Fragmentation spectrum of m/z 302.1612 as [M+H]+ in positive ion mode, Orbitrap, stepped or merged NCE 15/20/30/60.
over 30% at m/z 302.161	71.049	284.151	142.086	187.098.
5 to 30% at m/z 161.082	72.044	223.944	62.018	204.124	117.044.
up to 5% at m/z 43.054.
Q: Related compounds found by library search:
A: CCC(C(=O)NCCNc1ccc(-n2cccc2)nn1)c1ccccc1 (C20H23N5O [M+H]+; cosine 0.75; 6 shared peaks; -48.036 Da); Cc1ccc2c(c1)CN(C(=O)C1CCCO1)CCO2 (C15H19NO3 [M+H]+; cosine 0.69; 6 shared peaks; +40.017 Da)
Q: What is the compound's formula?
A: C15H19N5O2
Q: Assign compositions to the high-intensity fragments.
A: 284.151 C15H18N5O+, 204.124 C10H14N5+, 187.098 C10H11N4+, 161.082 C8H9N4+, 142.086 C7H12NO2+, 72.044 C3H6NO+, 71.049 C4H7O+, 43.054 C3H7+
Q: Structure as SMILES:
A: O=C(NCCNc1cc(-n2cccc2)ncn1)C1CCCO1
